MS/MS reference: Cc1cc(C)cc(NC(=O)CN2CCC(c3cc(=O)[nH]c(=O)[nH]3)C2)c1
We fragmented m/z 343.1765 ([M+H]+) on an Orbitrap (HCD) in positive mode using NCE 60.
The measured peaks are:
strong (>30%): 151.0501 82.0651 113.0345 44.0496 106.0651 194.0923 134.0600 122.0600 165.0658 151.0865
medium (5-30%): 124.0392 106.0287 94.0651 80.0494 149.0345 70.0287
